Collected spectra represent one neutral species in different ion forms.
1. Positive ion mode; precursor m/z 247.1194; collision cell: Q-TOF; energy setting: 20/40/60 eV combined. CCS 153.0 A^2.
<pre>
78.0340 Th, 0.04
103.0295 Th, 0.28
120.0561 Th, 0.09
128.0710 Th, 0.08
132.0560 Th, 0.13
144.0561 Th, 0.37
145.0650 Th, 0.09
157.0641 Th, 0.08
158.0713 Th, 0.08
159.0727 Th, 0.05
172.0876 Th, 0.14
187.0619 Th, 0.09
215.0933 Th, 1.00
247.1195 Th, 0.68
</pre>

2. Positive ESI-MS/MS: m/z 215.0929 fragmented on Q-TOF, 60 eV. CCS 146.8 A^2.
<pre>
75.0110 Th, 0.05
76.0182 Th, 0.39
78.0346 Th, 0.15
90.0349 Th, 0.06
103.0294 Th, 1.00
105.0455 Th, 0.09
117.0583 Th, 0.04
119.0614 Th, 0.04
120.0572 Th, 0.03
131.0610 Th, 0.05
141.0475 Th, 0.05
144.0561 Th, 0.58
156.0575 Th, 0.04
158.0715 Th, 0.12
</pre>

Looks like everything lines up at 246.1121 from 247.1194 as [M+H]+, 246.1118 from 215.0929 as [M+H-CH3OH]+ neutral.
MolecularFormula:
C12H14N4O2
Give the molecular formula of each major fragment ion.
from the [M+H]+ precursor, 215.0933 C11H11N4O+; 172.0876 C10H10N3+; 144.0561 C8H6N3+; 132.0560 C7H6N3+; 103.0295 C6H3N2+
SMILES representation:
COC(=O)N1CCC(Nc2ncccc2C#N)C1
